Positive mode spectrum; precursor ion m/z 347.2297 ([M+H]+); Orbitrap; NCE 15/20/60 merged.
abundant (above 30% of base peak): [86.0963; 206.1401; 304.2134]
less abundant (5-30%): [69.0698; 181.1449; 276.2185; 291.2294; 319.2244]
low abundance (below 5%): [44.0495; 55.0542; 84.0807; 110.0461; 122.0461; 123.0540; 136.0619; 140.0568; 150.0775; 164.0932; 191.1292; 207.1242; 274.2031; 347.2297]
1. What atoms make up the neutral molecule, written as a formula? C16H26N8O
2. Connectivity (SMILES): n1[nH]c(CCC2CCCC2)nc1NC(=O)C(C(C)CC)n1cnnn1
